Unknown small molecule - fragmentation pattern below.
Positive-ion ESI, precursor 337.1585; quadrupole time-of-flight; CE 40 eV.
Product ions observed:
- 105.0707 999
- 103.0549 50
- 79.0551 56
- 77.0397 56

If [M+H]+ is correct, the neutral compound is 337.1585 - 1.0073 = 336.1512 Da.
Mass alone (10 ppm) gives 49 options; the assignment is C17H24N2O3S, error +1.4 ppm, RDBE 7.
Given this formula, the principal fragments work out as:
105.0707 C8H9+, loss of C9H16N2O3S
103.0549 C8H7+, loss of C9H18N2O3S
79.0551 C6H7+, loss of C11H18N2O3S
77.0397 C6H5+, loss of C11H20N2O3S; phenyl
Bond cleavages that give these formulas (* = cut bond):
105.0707 *Cc1cccc(C)c1
103.0549 *Cc1cccc(C)c1
79.0551 *c1cccc(*)c1
77.0397 *c1cccc(*)c1
Our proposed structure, Cc1cccc(CS(=O)(=O)NC2CCN(C(=O)C3CC3)CC2)c1, matches the formula C17H24N2O3S.
